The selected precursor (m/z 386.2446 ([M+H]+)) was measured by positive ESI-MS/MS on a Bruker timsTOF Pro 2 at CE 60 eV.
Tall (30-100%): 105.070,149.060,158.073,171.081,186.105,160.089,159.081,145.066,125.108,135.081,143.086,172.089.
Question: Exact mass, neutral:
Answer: 385.2365
Question: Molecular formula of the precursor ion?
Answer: C22H32N3O3+
Question: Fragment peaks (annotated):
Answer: 186.105 C11H12N3+, 171.081 C12H11O+, 160.089 C9H10N3+, 159.081 C11H11O+, 105.070 C8H9+
Question: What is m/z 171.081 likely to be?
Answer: C12H11O+
Question: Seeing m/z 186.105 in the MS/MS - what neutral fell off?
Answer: C11H20O3
Question: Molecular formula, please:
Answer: C22H31N3O3
Question: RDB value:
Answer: 9
Question: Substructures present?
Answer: methoxy; nitrile; urea; benzene ring
Question: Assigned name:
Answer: 1-(2-cyanocyclohexyl)-3-{[4-(2-methoxy-5-methylphenyl)oxan-4-yl]methyl}urea
Question: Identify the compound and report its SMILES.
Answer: COc1ccc(C)cc1C1(CNC(=O)NC2CCCCC2C#N)CCOCC1
